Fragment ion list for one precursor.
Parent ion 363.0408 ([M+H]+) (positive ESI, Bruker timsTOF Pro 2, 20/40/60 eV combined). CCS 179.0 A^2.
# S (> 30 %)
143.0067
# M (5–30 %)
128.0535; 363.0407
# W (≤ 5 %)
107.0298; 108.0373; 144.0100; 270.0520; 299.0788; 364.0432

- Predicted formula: C14H16ClFN2O2S2
- Translate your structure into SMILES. CCc1cnc(CCNS(=O)(=O)Cc2cc(Cl)ccc2F)s1
